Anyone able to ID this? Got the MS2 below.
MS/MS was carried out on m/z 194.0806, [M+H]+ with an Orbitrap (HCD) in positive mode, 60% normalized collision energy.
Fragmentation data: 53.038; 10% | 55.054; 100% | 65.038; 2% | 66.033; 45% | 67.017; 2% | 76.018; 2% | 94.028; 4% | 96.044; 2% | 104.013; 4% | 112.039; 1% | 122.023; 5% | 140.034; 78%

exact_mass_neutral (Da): 193.0739
Ion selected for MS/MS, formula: C10H12NO3+
Fragmentation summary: 140.034 C6H6NO3+, 122.023 C6H4NO2+, 104.013 C6H2NO+, 94.028 C5H4NO+, 66.033 C4H4N+, 55.054 C4H7+, 53.038 C4H5+
Interpret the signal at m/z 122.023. C6H4NO2+
Which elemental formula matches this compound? C10H11NO3
From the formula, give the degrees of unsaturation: 6
What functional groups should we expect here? carboxylic acid, pyridine
Structure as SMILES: O=C(O)c1ccnc(OC2CCC2)c1
What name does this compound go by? 2-cyclobutoxypyridine-4-carboxylic acid
